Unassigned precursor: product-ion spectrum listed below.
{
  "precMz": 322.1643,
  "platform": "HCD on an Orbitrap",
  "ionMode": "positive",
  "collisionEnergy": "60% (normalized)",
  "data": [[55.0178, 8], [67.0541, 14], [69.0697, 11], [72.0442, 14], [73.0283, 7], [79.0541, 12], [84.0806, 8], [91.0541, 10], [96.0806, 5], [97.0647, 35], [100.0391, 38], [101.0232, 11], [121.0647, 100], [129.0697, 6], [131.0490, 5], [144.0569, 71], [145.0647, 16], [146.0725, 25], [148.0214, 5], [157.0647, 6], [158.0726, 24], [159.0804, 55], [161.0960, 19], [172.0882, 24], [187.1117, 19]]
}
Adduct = [M+H]+
Formula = C17H23NO5
Smiles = c1cc(C2(CNC(=O)CCC(=O)O)CCOCC2)ccc1OC
